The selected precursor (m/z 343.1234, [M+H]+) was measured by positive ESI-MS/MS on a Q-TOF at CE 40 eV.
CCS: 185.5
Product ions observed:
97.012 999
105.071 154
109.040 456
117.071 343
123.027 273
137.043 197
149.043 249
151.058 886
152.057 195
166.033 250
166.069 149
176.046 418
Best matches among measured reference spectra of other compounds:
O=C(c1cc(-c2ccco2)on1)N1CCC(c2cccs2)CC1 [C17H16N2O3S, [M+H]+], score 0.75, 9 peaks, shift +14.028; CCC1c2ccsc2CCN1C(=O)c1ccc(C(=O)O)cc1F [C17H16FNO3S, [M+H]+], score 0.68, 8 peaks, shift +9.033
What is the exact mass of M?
342.1150
Determine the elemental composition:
C17H18N4O2S
What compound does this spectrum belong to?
1-[5-(1-methyl-1H-pyrazol-3-yl)-1,2-oxazole-3-carbonyl]-4-(thiophen-3-yl)piperidine
What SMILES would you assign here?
Cn1ccc(-c2cc(C(=O)N3CCC(c4ccsc4)CC3)no2)n1
